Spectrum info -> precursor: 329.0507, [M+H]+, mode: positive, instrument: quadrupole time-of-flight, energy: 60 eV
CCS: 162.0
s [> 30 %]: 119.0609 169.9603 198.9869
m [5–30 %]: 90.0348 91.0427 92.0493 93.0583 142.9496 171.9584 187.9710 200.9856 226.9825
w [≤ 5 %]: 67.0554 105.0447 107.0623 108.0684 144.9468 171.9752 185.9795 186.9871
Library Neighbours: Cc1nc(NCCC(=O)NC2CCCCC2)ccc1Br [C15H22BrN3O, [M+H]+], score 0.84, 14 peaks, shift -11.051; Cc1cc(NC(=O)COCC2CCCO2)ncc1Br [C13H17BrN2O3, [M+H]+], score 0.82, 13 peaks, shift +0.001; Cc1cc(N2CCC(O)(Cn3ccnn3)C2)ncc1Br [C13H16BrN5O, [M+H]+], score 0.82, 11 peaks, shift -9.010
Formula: C13H17BrN2O3
Rdbe: 6
Name: N-(3-bromo-4-methylpyridin-2-yl)-2-[(oxolan-2-yl)methoxy]acetamide
Smiles: c1(Br)c(C)ccnc1NC(=O)COCC1CCCO1
